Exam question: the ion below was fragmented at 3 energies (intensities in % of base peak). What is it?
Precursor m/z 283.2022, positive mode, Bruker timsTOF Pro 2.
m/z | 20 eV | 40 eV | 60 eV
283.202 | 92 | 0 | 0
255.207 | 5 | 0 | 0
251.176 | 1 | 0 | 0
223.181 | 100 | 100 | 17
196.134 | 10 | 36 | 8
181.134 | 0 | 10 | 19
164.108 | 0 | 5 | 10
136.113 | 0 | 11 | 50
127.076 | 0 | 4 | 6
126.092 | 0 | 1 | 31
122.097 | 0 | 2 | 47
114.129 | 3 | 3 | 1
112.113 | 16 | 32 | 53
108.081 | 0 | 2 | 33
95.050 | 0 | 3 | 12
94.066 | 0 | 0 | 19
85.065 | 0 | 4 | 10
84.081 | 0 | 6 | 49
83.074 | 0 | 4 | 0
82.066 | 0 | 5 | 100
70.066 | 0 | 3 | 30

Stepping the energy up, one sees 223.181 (C13H23N2O+) lose its lead to 82.066 (C5H8N+).
adduct	[M+H]+
fragments	223.181 C13H23N2O+; 196.134 C11H18NO2+; 181.134 C10H17N2O+; 136.113 C9H14N+; 126.092 C7H12NO+; 122.097 C8H12N+; 112.113 C7H14N+; 108.081 C7H10N+
formula	C15H26N2O3
smiles	COC(=O)C1(C)CCCN1C1CCCN(C(C)C)C1=O
